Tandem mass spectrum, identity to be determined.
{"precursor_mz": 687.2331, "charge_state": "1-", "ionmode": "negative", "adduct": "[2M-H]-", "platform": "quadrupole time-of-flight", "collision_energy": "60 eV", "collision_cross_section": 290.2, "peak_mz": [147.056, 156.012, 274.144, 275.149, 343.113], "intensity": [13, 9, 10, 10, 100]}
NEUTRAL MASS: 344.1195
PRECURSOR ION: C36H39N4O6S2-
FRAGMENTS: 156.012 C6H6NO2S-
FORMULA: C18H20N2O3S
RDBE: 10
GROUPS: amide, sulfonamide, benzene ring
SMILES: O=S(N)(=O)c1cccc(C(=O)NCC2CCCc3ccccc32)c1
